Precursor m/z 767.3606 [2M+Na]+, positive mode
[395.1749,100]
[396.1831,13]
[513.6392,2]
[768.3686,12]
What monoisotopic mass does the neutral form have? 372.1849
Composition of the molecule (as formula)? C21H25FN2O3
rdbe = 10
Instrument: Bruker timsTOF Pro 2
CE: 20 eV
CCS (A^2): 288.2
